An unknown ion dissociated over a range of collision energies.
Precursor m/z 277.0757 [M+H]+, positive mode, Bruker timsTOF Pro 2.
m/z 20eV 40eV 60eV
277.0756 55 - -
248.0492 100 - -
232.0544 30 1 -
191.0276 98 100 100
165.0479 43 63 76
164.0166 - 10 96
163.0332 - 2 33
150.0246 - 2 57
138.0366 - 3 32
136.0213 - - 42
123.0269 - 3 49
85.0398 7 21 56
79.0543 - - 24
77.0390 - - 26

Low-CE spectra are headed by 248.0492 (C11H10N3O2S+); high-CE spectra are headed by 191.0276 (C9H7N2OS+).
Determine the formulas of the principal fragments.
248.0492 C11H10N3O2S+; 232.0544 C11H10N3OS+; 191.0276 C9H7N2OS+; 165.0479 C8H9N2S+; 163.0332 C8H7N2S+; 150.0246 C7H6N2S+; 136.0213 C7H6NS+; 85.0398 C3H5N2O+
Formula:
C12H12N4O2S
Give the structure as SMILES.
Cc1ccc2nc(NC(=O)C3CNC(=O)N3)sc2c1
